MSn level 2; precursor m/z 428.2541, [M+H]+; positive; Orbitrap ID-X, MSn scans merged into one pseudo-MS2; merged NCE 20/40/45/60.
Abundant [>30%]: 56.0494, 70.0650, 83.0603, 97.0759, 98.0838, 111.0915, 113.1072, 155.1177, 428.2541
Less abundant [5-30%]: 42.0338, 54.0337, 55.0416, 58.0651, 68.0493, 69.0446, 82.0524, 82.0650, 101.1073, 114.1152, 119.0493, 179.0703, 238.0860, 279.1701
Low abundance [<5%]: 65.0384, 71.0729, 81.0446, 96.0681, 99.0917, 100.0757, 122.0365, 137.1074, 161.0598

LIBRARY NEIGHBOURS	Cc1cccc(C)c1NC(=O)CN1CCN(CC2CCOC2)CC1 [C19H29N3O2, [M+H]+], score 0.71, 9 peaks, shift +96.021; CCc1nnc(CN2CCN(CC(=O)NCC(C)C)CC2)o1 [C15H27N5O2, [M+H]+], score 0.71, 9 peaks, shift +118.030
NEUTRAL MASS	427.2471
CANDIDATE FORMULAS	C24H33N3O4 (-0.7 ppm), C16H37N5O6S (+0.9 ppm), C17H33N9O2S (-2.3 ppm), C19H42ClN3OS2 (+2.4 ppm); 35 CHNOPSFCl formulas within 5 ppm
FORMULA	C24H33N3O4
PRECURSOR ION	C24H34N3O4+
FRAGMENTS	155.1177 C8H15N2O+; 111.0915 C6H11N2+; 98.0838 C5H10N2+; 97.0759 C5H9N2+; 70.0650 C4H8N+
RDBE	10
CLASS	Phenol ethers / Anisoles
GROUPS	amide, alcohol, methoxy, tertiary amine, benzene ring, piperazine
SMILES	COc1ccccc1OCC(O)CN1CCN(CC(=O)Nc2c(C)cccc2C)CC1
NAME	ranolazine
